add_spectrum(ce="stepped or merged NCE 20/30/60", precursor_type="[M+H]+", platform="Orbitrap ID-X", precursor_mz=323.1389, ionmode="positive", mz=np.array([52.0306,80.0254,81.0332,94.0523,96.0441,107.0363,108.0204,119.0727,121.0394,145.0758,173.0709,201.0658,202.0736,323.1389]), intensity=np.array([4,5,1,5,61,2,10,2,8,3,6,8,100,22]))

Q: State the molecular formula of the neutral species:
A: C19H18N2O3
Q: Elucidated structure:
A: Cc1ccc(C)c(OCc2ccc(C(=O)Nc3ccncc3)o2)c1
